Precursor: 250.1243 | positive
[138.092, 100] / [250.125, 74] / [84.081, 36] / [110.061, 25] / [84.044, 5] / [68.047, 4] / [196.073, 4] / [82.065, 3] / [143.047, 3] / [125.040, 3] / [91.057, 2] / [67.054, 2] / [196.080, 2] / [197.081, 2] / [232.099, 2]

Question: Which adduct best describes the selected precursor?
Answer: [M+H-NH3]+
Question: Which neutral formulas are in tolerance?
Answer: C14H19FN2O2 (+1.9 ppm), C12H24FO3P (-4.3 ppm), C9H20ClFN6 (+5.2 ppm); 12 CHNOPSFCl formulas within 10 ppm
Question: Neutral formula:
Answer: C14H19FN2O2
Question: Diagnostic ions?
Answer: 84.081 = tetrahydropyridinium (piperidine type)
Question: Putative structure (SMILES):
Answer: C1CC(N)CCN1C(=O)CCOc1ccccc1F
Question: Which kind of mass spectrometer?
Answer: Bruker timsTOF Pro 2
Question: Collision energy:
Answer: 20 eV
Question: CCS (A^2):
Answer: 153.0
